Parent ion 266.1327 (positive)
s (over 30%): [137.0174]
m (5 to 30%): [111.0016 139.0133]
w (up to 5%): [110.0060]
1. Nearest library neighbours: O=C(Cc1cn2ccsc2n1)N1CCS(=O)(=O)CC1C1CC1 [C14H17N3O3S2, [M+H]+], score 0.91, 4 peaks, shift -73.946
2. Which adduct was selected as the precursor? [M+H]+
3. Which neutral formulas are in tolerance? C13H19N3OS (+2.0 ppm), C10H17F6N (-4.1 ppm), C10H17F2N3O3 (+6.1 ppm), C14H20NO2P (+8.5 ppm), C15H17F2NO (-9.0 ppm); 15 CHNOPSFCl formulas within 10 ppm
4. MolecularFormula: C13H19N3OS
5. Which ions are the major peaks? 137.0174 C6H5N2S+
6. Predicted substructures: alcohol; tertiary amine; imidazole; thiazole
7. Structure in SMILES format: OCCCCN(Cc1cn2ccsc2n1)C1CC1
8. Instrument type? Bruker timsTOF Pro 2
9. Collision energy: 40 eV
10. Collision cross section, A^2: 161.1
